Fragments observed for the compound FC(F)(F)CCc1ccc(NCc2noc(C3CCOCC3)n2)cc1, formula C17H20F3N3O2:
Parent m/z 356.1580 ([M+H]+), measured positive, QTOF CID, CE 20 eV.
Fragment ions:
S (over 30%): 259.132, 244.106, 356.159. M (5 to 30%): 227.080. W (up to 5%): 245.090, 85.065, 202.084, 355.150, 200.068.
Collision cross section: 189.5
